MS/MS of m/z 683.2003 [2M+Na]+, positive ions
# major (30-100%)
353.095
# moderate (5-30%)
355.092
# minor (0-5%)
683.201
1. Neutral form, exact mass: 330.1050
2. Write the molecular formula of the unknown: C14H19FN2O4S
3. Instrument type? Bruker timsTOF Pro 2
4. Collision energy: 20 eV
5. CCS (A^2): 256.0
